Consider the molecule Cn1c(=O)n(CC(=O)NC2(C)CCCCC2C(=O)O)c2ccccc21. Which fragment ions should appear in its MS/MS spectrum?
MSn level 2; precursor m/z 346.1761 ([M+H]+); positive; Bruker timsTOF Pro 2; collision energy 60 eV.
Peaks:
over 30%: 161.072 [C9H9N2O+] 133.077 [C8H9N2+]. 5 to 30%: 95.086 [C7H11+] 92.050 [C6H6N+]. up to 5%: 93.071 [C7H9+] 118.053 [C7H6N2+].
